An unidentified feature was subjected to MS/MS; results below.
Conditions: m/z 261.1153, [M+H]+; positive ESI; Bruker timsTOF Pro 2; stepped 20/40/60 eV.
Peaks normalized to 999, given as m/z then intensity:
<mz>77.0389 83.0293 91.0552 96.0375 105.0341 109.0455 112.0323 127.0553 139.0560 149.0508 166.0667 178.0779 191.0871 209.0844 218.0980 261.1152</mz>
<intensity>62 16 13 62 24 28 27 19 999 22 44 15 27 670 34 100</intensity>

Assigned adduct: [M+H]+. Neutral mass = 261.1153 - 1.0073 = 260.1080 Da.
formula_candidates=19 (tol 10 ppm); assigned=C13H13FN4O; error=+2.6 ppm; rdbe=9
Top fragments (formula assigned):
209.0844 C9H10FN4O+, loss of C4H4
139.0560 C8H8FO+, loss of C5H6N4
96.0375 C6H5F+, loss of C7H9N4O
77.0389 C6H5+, loss of C7H9FN4O; phenyl
Confirmed: CC#CCn1nnnc1Cc1ccc(OC)c(F)c1 (C13H13FN4O).
